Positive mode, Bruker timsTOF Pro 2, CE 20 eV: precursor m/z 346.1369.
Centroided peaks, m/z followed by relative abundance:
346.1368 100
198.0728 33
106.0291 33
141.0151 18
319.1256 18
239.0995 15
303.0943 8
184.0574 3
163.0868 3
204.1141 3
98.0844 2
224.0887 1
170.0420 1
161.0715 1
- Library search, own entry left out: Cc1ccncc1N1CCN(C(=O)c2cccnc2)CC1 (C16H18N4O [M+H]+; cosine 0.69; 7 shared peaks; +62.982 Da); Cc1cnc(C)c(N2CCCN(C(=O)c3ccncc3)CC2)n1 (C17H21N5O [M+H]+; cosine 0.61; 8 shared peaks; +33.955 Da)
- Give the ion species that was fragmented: [M+H]+
- What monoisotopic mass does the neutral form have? 345.1289
- Which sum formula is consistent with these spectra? C18H17F2N3O2
- Annotate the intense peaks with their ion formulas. 319.1256 C17H17F2N2O2+, 239.0995 C12H13F2N2O+, 198.0728 C10H10F2NO+, 141.0151 C7H3F2O+, 106.0291 C6H4NO+
- Index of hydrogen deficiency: 11
- Compound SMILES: N#Cc1ccc(CN2CCCN(C(=O)c3ccc(F)cc3F)CC2)o1
